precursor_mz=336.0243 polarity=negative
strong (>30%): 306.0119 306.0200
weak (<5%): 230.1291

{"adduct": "[M-H]-", "neutral_mass": "337.0314", "formula": "C15H16BrNO3", "smiles": "c1c(Br)cccc1C(C)(CO)NC(=O)c1ccc(C)o1", "instrument": "Bruker timsTOF Pro 2", "collision_energy": "20/40/60 eV combined", "ccs": "173.1"}
